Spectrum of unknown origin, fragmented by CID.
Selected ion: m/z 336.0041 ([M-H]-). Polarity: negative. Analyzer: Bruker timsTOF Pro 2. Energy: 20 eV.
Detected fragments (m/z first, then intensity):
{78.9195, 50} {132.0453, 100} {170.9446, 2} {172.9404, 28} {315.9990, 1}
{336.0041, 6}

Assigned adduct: [M-H]-. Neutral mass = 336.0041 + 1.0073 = 337.0114 Da.
Allowing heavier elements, C15H13BrFNO2 fits at 0.0 ppm (RDBE 9).
Interpreting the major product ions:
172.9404 C6H3BrF-, loss of C9H9NO2
132.0453 C8H6NO-, loss of C7H6BrFO
78.9195 Br-, loss of C15H12FNO2; bromide
Our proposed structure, O=C(Nc1ccc(CCO)cc1)c1c(F)cccc1Br, matches the formula C15H13BrFNO2.
